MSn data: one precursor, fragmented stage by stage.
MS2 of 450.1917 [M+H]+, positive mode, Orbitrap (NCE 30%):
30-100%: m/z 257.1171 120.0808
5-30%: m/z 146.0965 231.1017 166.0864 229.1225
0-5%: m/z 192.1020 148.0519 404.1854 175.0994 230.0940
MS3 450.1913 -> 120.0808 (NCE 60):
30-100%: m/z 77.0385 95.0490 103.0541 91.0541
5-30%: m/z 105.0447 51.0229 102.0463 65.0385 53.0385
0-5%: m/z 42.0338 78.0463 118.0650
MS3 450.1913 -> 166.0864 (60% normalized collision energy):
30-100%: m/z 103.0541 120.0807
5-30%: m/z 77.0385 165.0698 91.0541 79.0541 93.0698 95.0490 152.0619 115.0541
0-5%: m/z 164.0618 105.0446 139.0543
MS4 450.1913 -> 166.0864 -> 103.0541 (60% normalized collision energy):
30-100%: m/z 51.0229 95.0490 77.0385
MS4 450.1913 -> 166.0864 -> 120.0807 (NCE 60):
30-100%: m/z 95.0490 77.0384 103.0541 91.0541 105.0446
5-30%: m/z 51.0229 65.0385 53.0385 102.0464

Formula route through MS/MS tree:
C26H28NO6+ -(C18H18O6)-> C8H10N+
C26H28NO6+ -(C17H16O4)-> C9H12NO2+ -(CH5NO2)-> C8H7+
C26H28NO6+ -(C17H16O4)-> C9H12NO2+ -(CH2O2)-> C8H10N+
Formula	C26H27NO6
Smiles	Cc1c(OC(C)C(=O)NC(Cc2ccccc2)C(=O)O)ccc2c3c(c(=O)oc12)CCCC3
